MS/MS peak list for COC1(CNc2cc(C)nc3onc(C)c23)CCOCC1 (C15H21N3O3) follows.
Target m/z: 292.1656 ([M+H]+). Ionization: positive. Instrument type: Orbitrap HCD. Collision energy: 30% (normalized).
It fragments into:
strong (>30%): 260.139 [C14H18N3O2+] 292.166 [C15H22N3O3+]
medium (5-30%): 112.075 [C6H10NO+] 162.066 [C8H8N3O+] 177.089 [C9H11N3O+] 201.102 [C12H13N2O+] 210.022 216.113 [C12H14N3O+]
weak (<5%): 67.054 [C5H7+] 230.129 [C13H16N3O+] 232.108 [C12H14N3O2+]
